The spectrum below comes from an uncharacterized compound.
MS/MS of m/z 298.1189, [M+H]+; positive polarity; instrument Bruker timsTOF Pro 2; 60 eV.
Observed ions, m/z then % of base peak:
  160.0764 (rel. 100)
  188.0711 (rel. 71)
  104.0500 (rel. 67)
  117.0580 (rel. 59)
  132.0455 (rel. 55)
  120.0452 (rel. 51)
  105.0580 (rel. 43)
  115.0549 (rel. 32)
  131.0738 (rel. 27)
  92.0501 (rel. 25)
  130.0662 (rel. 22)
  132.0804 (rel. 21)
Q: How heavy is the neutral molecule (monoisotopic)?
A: 297.1113
Q: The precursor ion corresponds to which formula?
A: C16H16N3O3+
Q: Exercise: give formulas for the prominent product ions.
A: 188.0711 C11H10NO2+; 160.0764 C10H10NO+; 132.0455 C8H6NO+; 117.0580 C8H7N+; 104.0500 C7H6N+
Q: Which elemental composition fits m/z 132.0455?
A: C8H6NO+
Q: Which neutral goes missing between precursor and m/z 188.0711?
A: C5H6N2O
Q: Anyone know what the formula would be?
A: C16H15N3O3
Q: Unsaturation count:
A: 11
Q: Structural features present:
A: amide; lactam; phenol; benzene ring; pyridine
Q: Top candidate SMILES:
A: O=C(Nc1ncccc1O)c1ccc(N2CCCC2=O)cc1
